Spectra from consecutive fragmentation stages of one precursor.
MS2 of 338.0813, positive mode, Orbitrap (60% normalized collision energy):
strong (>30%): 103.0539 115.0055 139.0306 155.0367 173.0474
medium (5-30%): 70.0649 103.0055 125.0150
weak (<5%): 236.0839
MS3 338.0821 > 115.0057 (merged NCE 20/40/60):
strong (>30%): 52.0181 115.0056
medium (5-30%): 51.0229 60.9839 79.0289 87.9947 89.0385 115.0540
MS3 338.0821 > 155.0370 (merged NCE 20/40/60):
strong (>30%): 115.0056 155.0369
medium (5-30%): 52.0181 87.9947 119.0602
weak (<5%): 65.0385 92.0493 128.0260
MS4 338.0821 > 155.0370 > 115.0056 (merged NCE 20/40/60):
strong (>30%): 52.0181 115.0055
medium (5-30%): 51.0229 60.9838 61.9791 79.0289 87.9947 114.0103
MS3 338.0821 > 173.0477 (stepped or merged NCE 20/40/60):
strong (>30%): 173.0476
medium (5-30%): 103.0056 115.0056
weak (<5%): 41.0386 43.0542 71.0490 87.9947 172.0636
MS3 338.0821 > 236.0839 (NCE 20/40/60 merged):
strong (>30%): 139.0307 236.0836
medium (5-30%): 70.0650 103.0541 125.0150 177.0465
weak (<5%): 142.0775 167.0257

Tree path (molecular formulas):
C16H18Cl2N3O+ -(C12H14ClNO)-> C4H4ClN2+
C16H18Cl2N3O+ -(C9H10ClNO)-> C7H8ClN2+ -(C3H4)-> C4H4ClN2+
C16H18Cl2N3O+ -(C3H3ClN2)-> C13H15ClNO+
ADDUCT: [M+H]+
FORMULA: C16H17Cl2N3O
SMILES: O=C(CCc1cccc(Cl)c1)N1CC(Cn2cc(Cl)cn2)C1
